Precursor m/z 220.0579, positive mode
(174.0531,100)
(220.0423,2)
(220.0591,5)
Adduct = [M+H]+
Formula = C9H8F3NO2
Smiles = O=C(O)CNc1cccc(C(F)(F)F)c1
Instrument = Orbitrap ID-X
Collision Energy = NCE 20
